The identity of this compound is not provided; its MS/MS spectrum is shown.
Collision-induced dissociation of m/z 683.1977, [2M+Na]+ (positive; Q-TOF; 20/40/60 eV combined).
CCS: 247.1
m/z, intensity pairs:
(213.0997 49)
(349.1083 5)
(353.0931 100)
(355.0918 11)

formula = C17H18N2O3S
smiles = s1ccc(CN(C)C2CCN(c3ccccc3)C2=O)c1C(=O)O
